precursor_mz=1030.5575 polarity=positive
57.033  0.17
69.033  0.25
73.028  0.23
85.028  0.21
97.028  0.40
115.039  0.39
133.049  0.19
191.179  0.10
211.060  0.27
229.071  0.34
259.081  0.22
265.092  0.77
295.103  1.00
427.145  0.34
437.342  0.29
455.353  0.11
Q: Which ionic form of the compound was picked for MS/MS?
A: [M+NH4]+
Q: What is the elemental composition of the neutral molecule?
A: C51H80O20
Q: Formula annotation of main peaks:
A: 295.103 C11H19O9+, 265.092 C10H17O8+, 229.071 C10H13O6+, 115.039 C5H7O3+, 97.028 C5H5O2+
Q: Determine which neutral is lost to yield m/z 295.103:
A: C40H65NO11
Q: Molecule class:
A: Terpene glycosides
Q: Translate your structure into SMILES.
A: C1(=C)CCC2(C(=O)O)CCC3(C)C(=CCC4C5(C)CCC(OC6OC(COC7OCC(O)C(OC8OCC(O)C(O)C8O)C7O)C(OC7OCC(O)C(O)C7O)C(O)C6O)C(C)(C)C5CCC43C)C2C1C
Q: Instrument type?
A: Orbitrap ID-X, MSn scans merged into one pseudo-MS2
Q: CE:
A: merged NCE 15/20/40/60
